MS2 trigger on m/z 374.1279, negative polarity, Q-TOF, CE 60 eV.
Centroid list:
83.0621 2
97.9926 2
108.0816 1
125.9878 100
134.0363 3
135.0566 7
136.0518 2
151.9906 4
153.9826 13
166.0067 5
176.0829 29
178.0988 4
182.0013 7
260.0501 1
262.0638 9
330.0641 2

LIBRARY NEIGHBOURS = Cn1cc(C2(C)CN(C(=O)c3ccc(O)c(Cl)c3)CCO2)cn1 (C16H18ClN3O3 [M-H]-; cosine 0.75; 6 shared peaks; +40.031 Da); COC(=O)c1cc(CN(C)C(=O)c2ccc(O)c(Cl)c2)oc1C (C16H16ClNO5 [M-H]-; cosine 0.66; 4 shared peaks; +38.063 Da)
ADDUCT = [M-H]-
NEUTRAL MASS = 375.1350
FORMULA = C19H22ClN3O3
FRAGMENTS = 262.0638 C14H13ClNO2-; 182.0013 C8H5ClNO2-; 176.0829 C9H10N3O-; 166.0067 C8H5ClNO-; 135.0566 C7H7N2O-
GROUPS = amide; phenol; benzene ring; pyrrolidine; aryl chloride
SMILES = CC(C)c1noc(C23CCCC2CN(C(=O)c2ccc(O)c(Cl)c2)C3)n1
